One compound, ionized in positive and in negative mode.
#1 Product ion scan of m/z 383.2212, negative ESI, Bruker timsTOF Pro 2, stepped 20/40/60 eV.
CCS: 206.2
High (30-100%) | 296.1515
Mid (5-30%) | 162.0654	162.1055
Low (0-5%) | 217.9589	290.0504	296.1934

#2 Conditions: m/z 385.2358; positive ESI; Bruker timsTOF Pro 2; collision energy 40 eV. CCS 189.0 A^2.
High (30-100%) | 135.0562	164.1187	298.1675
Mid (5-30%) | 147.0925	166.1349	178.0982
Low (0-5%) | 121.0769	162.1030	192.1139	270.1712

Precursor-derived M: 384.2285 from 383.2212 as [M-H]-; 384.2285 from 385.2358 as [M+H]+.
Formula: C20H28N6O2
Fragments: from the [M-H]- precursor, 296.1515 C16H18N5O-, 162.1055 C9H12N3-, 162.0654 C8H8N3O-
Smiles: O=C(c1n[nH]c2c1CCC2)N1CCCC(c2[nH]ncc2CN2CCOCC2)C1
Name: 4-{[5-(1-{1H,4H,5H,6H-cyclopenta[c]pyrazole-3-carbonyl}piperidin-3-yl)-1H-pyrazol-4-yl]methyl}morpholine
